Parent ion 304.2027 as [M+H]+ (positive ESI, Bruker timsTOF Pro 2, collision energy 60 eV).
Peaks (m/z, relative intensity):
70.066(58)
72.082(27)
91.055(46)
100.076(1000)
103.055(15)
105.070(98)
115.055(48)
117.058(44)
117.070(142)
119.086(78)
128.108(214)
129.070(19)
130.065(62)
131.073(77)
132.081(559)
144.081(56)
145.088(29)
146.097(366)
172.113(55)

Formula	C17H25N3O2
Smiles	NC(=O)C1c2ccccc2CCN1CCCN1CCOCC1
